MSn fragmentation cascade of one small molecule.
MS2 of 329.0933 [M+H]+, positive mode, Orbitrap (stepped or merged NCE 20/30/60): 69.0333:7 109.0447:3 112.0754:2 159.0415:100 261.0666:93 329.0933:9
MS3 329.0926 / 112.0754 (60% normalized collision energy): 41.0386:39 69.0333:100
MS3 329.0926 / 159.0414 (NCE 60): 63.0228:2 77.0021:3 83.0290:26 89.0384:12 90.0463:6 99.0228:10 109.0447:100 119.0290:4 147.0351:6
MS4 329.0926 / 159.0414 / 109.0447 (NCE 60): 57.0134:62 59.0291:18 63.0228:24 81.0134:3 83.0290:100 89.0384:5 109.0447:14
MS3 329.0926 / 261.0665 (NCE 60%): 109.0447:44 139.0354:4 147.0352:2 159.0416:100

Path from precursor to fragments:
C15H16F3N2OS+, minus C9H6F3NS gives C6H10NO+
C15H16F3N2OS+, minus C7H10N2OS gives C8H6F3+, minus CF2 gives C7H6F+
C15H16F3N2OS+, minus C4H4O gives C11H12F3N2S+
{"formula": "C15H15F3N2OS", "name": "GNF-Pf-2365", "smiles": "O=C(C1CC1)N1CCN=C1SCc1ccc(C(F)(F)F)cc1"}
